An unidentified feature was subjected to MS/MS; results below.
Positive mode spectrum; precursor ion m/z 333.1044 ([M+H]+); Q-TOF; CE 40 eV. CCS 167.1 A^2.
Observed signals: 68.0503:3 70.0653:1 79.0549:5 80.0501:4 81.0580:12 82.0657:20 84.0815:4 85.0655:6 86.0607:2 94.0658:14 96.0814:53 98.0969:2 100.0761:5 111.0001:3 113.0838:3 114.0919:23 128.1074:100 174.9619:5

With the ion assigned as [M+H]+, the free molecule has mass 333.1044 - 1.0073 = 332.0971.
Elemental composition C14H21ClN2O3S (+3.0 ppm, RDBE 5), picked from 81 formulas within 10 ppm.
Reading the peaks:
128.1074 C7H14NO+, loss of C7H8ClNO2S
114.0919 C6H12NO+, loss of C8H10ClNO2S
100.0761 C5H10NO+, loss of C9H12ClNO2S
96.0814 C6H10N+, loss of C8H12ClNO3S
94.0658 C6H8N+, loss of C8H14ClNO3S
85.0655 C5H9O+, loss of C9H13ClN2O2S
82.0657 C5H8N+, loss of C9H14ClNO3S
81.0580 C5H7N+, loss of C9H15ClNO3S
79.0549 C6H7+, loss of C8H15ClN2O3S
For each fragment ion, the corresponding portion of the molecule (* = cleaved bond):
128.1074 *CC1CC(OC)CN1C
114.0919 *C1CC(OC)CN1C
96.0814 *CC1CC(*)CN1C
94.0658 *CC1CC(*)CN1C
Solution: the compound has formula C14H21ClN2O3S and SMILES COC1CC(CN(C)S(=O)(=O)c2ccccc2Cl)N(C)C1.
